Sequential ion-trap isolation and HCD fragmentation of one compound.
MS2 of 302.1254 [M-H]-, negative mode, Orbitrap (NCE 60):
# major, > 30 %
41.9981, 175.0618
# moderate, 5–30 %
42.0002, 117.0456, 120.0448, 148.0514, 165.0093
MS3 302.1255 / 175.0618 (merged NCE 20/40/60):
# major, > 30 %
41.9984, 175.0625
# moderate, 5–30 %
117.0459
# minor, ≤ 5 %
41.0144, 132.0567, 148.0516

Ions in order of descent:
C14H16N5O3-, minus C6H9NO2 gives C8H7N4O-
{"formula": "C14H17N5O3", "smiles": "CCC(=O)NC(C)C(=O)Nc1cccc(-c2n[nH]c(=O)[nH]2)c1"}
